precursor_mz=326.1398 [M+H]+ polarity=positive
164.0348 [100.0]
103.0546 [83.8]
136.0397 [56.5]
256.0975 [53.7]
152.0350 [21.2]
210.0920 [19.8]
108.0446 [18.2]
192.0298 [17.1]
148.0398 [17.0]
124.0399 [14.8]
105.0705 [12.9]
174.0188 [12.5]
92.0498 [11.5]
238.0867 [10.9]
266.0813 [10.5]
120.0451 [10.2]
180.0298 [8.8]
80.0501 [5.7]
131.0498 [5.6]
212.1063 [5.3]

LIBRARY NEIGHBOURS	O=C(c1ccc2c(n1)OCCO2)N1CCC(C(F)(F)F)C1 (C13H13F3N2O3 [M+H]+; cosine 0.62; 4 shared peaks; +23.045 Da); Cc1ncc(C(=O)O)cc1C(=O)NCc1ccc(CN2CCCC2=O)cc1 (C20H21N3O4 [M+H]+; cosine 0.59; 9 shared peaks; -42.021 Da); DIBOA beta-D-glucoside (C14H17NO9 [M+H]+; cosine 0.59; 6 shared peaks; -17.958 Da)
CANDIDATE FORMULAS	C19H19NO4 (+3.4 ppm), C14H28ClNOS2 (+7.5 ppm), C14H17F2N5O2 (-7.7 ppm); 42 CHNOPSFCl formulas within 10 ppm
FORMULA	C19H19NO4
RDBE	11
SMILES	CC(C)Oc1ccc(C(=O)O)cc1NC(=O)C1Cc2ccccc21
INSTRUMENT	Bruker timsTOF Pro 2
COLLISION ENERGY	40 eV
CCS	178.4
